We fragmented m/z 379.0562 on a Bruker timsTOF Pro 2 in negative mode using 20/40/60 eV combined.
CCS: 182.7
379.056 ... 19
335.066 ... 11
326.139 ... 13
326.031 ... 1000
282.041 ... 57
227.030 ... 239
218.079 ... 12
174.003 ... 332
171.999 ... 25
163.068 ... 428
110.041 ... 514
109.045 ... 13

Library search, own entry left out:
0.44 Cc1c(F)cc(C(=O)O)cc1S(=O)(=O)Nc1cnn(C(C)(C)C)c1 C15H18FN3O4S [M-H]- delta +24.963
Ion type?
[M-H]-
Formula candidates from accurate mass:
C11H15F2N6O3PS (+0.7 ppm), C17H14F2N2O4S (-2.0 ppm), C10H21ClN2O9S (-5.7 ppm); 191 CHNOPSFCl formulas within 10 ppm
Suggest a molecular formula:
C17H14F2N2O4S
Annotated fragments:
326.031 C14H10F2NO4S-; 282.041 C13H10F2NO2S-; 227.030 C9H8FN2O2S-; 174.003 C6H5FNO2S-; 163.068 C9H8FN2-; 110.041 C6H5FN-
Functional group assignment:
carboxylic acid; aniline nitrogen; nitrile; sulfonamide; benzene ring; aryl fluoride
Give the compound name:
3-[(2-cyanoethyl)(4-fluorophenyl)sulfamoyl]-5-fluoro-4-methylbenzoic acid
Assigned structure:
Cc1c(F)cc(C(=O)O)cc1S(=O)(=O)N(CCC#N)c1ccc(F)cc1
